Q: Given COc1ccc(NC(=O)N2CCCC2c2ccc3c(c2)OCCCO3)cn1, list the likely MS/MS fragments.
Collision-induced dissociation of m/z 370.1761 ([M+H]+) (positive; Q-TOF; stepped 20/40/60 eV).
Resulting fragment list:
m/z & RelativeIntensity \\
108.032 & 6 \\
117.070 & 5 \\
119.024 & 13 \\
136.027 & 26 \\
145.065 & 5 \\
151.051 & 100 \\
175.075 & 2 \\
203.107 & 19 \\
220.134 & 14 \\
370.177 & 55 \\
Collision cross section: 192.2
